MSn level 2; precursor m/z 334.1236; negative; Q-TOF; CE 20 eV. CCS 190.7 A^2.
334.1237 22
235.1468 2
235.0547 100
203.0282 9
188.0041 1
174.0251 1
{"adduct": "[M-H]-", "neutral_mass": "335.1304", "formula": "C16H21N3O3S", "fragments": "235.0547 C11H11N2O2S-; 203.0282 C10H7N2OS-", "rdbe": "8", "smiles": "COc1ccc(-c2csc(NC(=O)NC(C)(C)C)n2)c(OC)c1"}
